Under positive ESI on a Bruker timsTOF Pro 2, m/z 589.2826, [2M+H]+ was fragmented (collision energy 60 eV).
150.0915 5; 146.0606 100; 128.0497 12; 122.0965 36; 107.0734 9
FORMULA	C18H18N2O2
RDBE	11
SMILES	Cc1ccc(N(C)C(=O)C2CC(=O)Nc3ccccc32)cc1
